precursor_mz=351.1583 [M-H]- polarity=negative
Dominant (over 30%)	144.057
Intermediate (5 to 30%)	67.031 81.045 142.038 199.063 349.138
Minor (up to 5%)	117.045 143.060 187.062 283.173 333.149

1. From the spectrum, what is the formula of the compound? C18H20N6O2
2. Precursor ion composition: C18H19N6O2-
3. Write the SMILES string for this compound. O=C(NC1CC(Cn2ccnc2)CC1O)c1ccc(-n2cnnc2)cc1
4. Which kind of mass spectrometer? Bruker timsTOF Pro 2
5. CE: 40 eV
6. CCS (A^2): 193.6
